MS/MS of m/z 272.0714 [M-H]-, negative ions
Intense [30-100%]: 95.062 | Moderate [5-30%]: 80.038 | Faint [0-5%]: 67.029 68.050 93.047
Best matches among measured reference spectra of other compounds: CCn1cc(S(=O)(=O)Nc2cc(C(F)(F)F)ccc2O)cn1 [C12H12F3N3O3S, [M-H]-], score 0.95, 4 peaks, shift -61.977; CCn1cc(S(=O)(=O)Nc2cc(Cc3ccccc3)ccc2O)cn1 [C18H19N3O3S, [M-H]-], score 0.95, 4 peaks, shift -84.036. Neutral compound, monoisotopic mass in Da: 273.0783. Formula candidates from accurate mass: C10H15N3O4S (+1.3 ppm), C11H16FN3S2 (+6.3 ppm), C11H16NO5P (+7.6 ppm); 36 CHNOPSFCl formulas within 10 ppm. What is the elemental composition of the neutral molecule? C10H15N3O4S. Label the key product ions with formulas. 95.062 C5H7N2-, 93.047 C5H5N2-, 80.038 C4H4N2-, 67.029 C3H3N2-. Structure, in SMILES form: CCn1cc(S(=O)(=O)N2CCCC2C(=O)O)cn1. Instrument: Bruker timsTOF Pro 2. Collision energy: 60 eV. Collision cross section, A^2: 157.5.
